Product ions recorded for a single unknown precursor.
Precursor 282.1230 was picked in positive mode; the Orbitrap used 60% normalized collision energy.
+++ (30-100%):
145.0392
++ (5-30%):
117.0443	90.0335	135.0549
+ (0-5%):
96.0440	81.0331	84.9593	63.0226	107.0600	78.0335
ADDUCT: [M+H]+
FORMULA: C16H15N3O2
SMILES: COc1cc(C)ccc1NC(=O)c1cnn2ccccc12
